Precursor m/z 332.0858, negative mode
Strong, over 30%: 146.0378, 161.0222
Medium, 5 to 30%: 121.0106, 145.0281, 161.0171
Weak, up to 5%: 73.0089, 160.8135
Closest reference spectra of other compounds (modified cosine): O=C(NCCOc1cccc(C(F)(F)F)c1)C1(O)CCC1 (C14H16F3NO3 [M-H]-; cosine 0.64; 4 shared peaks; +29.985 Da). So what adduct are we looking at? [M+HCOO]-. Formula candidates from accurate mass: C10H17N5OS2 (+0.5 ppm), C12H12F3N3O2 (-2.0 ppm), C13H16F2NO2P (-3.7 ppm); 36 CHNOPSFCl formulas within 10 ppm. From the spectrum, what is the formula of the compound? C12H12F3N3O2. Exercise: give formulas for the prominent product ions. 161.0222 C7H4F3O-, 145.0281 C7H4F3-. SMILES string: OC(COc1cccc(C(F)(F)F)c1)Cn1cnnc1. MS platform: Bruker timsTOF Pro 2. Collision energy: 60 eV. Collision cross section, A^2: 170.8.
